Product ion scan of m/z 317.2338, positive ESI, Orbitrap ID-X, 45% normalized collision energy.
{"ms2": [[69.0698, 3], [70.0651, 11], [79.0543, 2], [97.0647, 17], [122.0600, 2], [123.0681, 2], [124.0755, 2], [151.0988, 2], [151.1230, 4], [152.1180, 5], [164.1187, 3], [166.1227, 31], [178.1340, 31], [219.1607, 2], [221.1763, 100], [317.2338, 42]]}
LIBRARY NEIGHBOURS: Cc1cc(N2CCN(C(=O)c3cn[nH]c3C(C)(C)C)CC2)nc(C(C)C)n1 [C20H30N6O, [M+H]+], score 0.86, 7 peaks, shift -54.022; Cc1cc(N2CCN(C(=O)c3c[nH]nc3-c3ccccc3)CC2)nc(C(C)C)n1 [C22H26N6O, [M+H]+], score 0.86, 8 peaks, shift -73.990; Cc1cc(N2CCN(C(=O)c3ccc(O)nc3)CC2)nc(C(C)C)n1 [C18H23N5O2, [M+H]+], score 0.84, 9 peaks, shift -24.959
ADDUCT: [M+H]+
NEUTRAL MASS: 316.2263
FORMULA: C18H28N4O
SMILES: Cc1cc(N2CCN(C(=O)C3CC3(C)C)CC2)nc(C(C)C)n1
